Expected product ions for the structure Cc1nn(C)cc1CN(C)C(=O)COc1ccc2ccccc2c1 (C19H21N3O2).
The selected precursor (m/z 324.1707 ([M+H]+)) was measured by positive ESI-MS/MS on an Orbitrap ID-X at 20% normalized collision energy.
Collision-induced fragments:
(44.049,54) "C2H6N+"
(109.076,999) "C6H9N2+"
(157.065,34) "C11H9O+"
(185.060,46) "C12H9O2+"
(200.107,20) "C13H14NO+"
(228.102,67) "C14H14NO2+"
(324.171,187) "C19H22N3O2+"
